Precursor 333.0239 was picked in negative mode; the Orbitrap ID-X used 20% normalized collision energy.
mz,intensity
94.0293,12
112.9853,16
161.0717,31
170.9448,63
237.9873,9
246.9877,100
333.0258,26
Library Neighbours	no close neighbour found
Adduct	[M-H]-
Formula	C15H15BrN2O2
Precursor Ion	C15H14BrN2O2-
Fragments	237.9873 C10H9BrNO-; 170.9448 C6H4BrO-; 161.0717 C9H9N2O-
Smiles	CC(C)(Oc1ccc(Br)cc1)C(=O)Nc1cccnc1
